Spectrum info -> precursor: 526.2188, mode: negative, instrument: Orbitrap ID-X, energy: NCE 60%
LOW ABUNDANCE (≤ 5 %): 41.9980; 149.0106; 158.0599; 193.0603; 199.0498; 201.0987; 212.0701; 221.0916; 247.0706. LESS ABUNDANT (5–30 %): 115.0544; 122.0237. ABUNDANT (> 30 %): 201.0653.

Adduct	[M+HCOO]-
Neutral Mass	481.2213
Candidate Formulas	C26H31N3O6 (-1.4 ppm), C27H27N7O2 (-4.2 ppm), C14H28F5N9O4 (+4.5 ppm); 101 CHNOPSFCl formulas within 5 ppm
Formula	C26H31N3O6
Fragments	41.9980 CNO-
Diagnostic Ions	41.9980 = cyanate
Smiles	CC(NC(=O)C1Cc2ccccc2CN1C(=O)OC(C)(C)C)C(=O)Nc1ccc2c(c1)OCCO2
